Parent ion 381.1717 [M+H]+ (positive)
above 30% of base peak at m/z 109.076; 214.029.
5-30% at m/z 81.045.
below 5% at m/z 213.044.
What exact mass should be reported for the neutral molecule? 380.1631
Candidate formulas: C12H24N6O8 (-3.0 ppm), C16H24N6O3S (+3.6 ppm), C18H22F2N4O3 (-4.1 ppm); 91 CHNOPSFCl formulas within 10 ppm
What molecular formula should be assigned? C16H24N6O3S
Main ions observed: 109.076 C6H9N2+, 81.045 C4H5N2+
double_bond_equivalents: 8
Structure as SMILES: CCn1cc(CN(C(=O)c2cc3n(n2)CCN(C)S3(=O)=O)C(C)C)cn1
MS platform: Bruker timsTOF Pro 2
Energy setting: 40 eV
CCS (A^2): 196.6
